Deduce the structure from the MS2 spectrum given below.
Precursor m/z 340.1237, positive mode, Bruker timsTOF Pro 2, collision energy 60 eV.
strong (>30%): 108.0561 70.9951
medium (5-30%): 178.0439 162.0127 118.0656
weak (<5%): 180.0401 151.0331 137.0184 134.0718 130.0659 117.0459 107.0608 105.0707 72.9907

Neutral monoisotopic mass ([M+H]+): 340.1237 - 1.0073 = 339.1164 Da
formula_candidates=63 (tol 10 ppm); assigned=C17H17N5OS; error=+3.1 ppm; rdbe=12
Assigned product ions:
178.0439 C8H8N3S+, loss of C9H10N2O
162.0127 C7H4N3S+, loss of C10H14N2O
130.0659 C9H8N+, loss of C8H10N4OS
118.0656 C8H8N+, loss of C9H10N4OS
Confirmed: Cn1cc(-c2nc(CN3c4ccccc4CC3C(N)=O)cs2)cn1 (C17H17N5OS).
